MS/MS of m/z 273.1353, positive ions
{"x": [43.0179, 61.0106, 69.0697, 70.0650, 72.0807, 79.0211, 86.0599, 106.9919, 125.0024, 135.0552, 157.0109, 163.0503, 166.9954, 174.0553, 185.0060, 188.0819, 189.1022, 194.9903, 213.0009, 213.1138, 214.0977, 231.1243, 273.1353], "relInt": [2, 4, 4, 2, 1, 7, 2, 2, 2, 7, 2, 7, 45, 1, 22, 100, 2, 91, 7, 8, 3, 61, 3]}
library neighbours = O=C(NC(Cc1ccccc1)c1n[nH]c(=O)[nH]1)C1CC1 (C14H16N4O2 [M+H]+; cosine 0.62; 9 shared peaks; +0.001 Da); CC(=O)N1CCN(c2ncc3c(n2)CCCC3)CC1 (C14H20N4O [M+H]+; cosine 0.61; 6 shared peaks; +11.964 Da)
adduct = [M+H]+
candidate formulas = C8H22Cl2N6 (-1.0 ppm), C11H17FN4O3 (-1.6 ppm), C14H16N4O2 (+2.6 ppm), C11H20ClF3N2 (+4.8 ppm); 10 CHNOPSFCl formulas within 5 ppm
formula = C14H16N4O2
instrument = Orbitrap ID-X
collision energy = NCE 30%
